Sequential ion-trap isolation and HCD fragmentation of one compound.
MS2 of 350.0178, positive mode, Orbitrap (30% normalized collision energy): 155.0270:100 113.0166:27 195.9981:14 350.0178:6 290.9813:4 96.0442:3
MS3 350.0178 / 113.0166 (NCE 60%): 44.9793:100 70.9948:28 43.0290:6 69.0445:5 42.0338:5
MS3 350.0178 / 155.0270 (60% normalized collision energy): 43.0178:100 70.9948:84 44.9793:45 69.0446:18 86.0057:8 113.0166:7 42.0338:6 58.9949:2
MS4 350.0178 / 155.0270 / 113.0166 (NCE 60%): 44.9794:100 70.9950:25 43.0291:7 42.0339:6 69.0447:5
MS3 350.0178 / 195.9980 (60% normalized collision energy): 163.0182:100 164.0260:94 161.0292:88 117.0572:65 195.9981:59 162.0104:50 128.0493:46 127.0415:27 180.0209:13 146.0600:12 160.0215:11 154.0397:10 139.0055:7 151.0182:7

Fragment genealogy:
C15H13ClN3OS2+, minus C11H8ClNOS gives C4H5N2S+
C15H13ClN3OS2+, minus C9H6ClNS gives C6H7N2OS+, minus C2H2O gives C4H5N2S+
C15H13ClN3OS2+, minus C6H6N2OS gives C9H7ClNS+
Ion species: [M+H]+. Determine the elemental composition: C15H12ClN3OS2. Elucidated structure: CC(=O)Nc1nc(CSc2ccnc3cc(Cl)ccc23)cs1.
